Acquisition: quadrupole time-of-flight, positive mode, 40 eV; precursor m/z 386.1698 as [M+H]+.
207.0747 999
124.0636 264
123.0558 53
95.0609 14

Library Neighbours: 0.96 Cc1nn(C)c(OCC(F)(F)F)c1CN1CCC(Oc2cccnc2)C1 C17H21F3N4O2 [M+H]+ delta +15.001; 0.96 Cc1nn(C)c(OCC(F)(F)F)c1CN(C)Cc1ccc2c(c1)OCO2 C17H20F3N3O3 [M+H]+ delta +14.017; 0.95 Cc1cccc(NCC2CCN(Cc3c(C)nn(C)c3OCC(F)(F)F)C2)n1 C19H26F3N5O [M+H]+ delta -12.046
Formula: C18H22F3N3O3
Smiles: CCN(Cc1ccc2c(c1)OCO2)Cc1c(C)nn(C)c1OCC(F)(F)F
